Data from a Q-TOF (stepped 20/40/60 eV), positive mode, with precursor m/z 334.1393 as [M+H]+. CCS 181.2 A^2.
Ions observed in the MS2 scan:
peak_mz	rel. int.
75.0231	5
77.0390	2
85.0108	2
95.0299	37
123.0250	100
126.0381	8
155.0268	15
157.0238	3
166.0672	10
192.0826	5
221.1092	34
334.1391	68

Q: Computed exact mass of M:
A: 333.1311
Q: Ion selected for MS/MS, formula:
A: C17H21FN3OS+
Q: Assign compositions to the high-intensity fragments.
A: 221.1092 C12H14FN2O+; 123.0250 C7H4FO+; 95.0299 C6H4F+
Q: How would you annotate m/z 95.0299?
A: C6H4F+
Q: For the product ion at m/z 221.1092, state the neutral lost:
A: C5H7NS
Q: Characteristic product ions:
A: 77.0390 = phenyl
Q: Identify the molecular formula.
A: C17H20FN3OS
Q: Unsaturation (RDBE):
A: 9
Q: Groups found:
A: amide, tertiary amine, benzene ring, piperazine, thiazole, aryl fluoride
Q: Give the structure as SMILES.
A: Cc1nc(CCN2CCN(C(=O)c3ccc(F)cc3)CC2)cs1
